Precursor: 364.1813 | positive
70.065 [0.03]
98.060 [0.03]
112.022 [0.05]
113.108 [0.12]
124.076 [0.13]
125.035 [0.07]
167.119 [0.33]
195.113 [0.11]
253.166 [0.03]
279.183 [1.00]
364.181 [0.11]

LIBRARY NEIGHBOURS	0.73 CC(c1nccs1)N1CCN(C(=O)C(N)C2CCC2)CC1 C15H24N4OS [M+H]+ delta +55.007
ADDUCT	[M+H]+
CANDIDATE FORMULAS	C14H26FN5O3S (0.0 ppm), C17H25N5O2S (+3.1 ppm), C14H29ClF3N3S (+4.8 ppm); 54 CHNOPSFCl formulas within 10 ppm
FORMULA	C17H25N5O2S
SMILES	CC(C)c1noc(CCC(=O)N2CCN(C(C)c3nccs3)CC2)n1
INSTRUMENT	Bruker timsTOF Pro 2
COLLISION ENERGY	20/40/60 eV combined
CCS	185.2
